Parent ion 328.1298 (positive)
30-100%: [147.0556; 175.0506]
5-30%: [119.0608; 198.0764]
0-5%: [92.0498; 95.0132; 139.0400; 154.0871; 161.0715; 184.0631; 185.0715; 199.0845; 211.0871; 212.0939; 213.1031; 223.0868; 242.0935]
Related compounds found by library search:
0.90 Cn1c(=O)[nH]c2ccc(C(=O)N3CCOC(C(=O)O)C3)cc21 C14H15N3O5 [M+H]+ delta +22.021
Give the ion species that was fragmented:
[M+H]+
Give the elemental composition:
C17H17N3O4
Formula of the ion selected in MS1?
C17H18N3O4+
Which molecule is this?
6-[2-(furan-2-yl)morpholine-4-carbonyl]-1-methyl-2,3-dihydro-1H-1,3-benzodiazol-2-one
Structure, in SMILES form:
Cn1c(=O)[nH]c2ccc(C(=O)N3CCOC(c4ccco4)C3)cc21
Instrument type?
Bruker timsTOF Pro 2
Collision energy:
40 eV
CCS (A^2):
178.2
